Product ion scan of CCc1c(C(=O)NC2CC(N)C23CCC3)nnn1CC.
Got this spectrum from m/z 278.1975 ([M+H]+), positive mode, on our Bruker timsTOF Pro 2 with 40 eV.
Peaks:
152.0822:18[C7H10N3O+] 124.0764:5[C7H10NO+] 120.0813:3[C8H10N+] 110.0969:18[C7H12N+] 108.0812:4[C7H10N+] 96.0812:29[C6H10N+] 96.0451:3[C5H6NO+] 95.0734:2[C6H9N+] 93.0701:13[C7H9+] 91.0545:19[C7H7+] 84.0814:100[C5H10N+] 82.0658:12[C5H8N+] 80.0502:2[C5H6N+] 77.0393:19[C6H5+]
CCS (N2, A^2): 170.4
